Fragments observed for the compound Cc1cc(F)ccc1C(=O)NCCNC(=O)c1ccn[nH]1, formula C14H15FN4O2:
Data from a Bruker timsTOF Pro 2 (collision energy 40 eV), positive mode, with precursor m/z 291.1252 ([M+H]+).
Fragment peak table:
[Peak: 83.0292 / 30, Peak: 94.0399 / 22 [C4H4N3+], Peak: 95.0237 / 21 [C4H3N2O+], Peak: 109.0450 / 503 [C7H6F+], Peak: 137.0401 / 999 [C8H6FO+], Peak: 138.0667 / 27 [C6H8N3O+], Peak: 180.0817 / 51 [C10H11FNO+]]
